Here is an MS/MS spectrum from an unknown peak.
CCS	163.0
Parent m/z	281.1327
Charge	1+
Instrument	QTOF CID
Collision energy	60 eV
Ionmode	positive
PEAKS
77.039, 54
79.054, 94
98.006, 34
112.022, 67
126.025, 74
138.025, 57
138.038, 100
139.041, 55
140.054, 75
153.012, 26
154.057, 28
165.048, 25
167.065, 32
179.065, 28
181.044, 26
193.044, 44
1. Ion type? [M+H]+
2. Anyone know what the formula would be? C14H20N2O2S
3. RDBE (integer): 6
4. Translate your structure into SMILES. C=CCN(C(=O)COCC)c1nc2c(s1)CCCC2
